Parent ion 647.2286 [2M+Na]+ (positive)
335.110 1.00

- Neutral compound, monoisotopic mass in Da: 312.1198
- Formula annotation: C14H15F3N4O
- Which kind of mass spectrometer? Bruker timsTOF Pro 2
- Energy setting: 20 eV
- Collision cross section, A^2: 234.0
